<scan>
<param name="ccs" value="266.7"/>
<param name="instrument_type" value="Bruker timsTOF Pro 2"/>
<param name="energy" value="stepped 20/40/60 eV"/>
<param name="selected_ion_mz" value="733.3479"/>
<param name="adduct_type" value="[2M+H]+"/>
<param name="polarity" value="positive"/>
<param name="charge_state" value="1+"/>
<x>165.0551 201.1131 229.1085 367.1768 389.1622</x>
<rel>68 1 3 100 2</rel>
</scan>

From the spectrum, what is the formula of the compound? C20H22N4O3
Precursor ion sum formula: C40H45N8O6+
Formula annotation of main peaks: 367.1768 C20H23N4O3+; 165.0551 C9H9O3+
Inferred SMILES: COc1ccc(C(=O)N2CCC(c3nnc4ccccn34)CC2)cc1OC
